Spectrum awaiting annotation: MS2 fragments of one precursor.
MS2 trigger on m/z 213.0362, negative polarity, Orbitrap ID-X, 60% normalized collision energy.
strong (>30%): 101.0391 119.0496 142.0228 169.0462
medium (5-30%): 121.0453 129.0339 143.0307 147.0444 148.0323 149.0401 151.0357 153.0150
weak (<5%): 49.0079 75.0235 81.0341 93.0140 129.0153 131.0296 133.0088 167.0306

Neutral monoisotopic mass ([M-H]-): 213.0362 + 1.0073 = 214.0435 Da
Even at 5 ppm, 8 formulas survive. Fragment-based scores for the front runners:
C5H9ClF2N4O +0.8 ppm, 52%
C6H7FN6S -1.0 ppm, 24%
C8H10F4S -2.1 ppm, 1%
C13H7FO2 +2.2 ppm, 39%
C10H8F2O3 -3.1 ppm, 100%
Annotation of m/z 169.0462 as C9H7F2O- requires C10H8F2O3; C5H9ClF2N4O cannot supply it.
Fragment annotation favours C10H8F2O3, with a -3.1 ppm error and RDBE of 6.
Working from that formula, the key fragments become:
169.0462 C9H7F2O-, loss of carbon dioxide (CO2)
153.0150 C8H3F2O-, loss of C2H4O2
151.0357 C9H5F2-, loss of CH2O3
149.0401 C9H6FO-, loss of CHFO2
148.0323 C9H5FO-, loss of CH2FO2
147.0444 C9H7O2-, loss of CF2O
129.0339 C9H5O-, loss of CH2F2O2
121.0453 C8H6F-, loss of C2HFO3
119.0496 C8H7O-, loss of C2F2O2
Candidate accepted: O=C(O)C1COc2c(F)cc(F)cc2C1, C10H8F2O3.
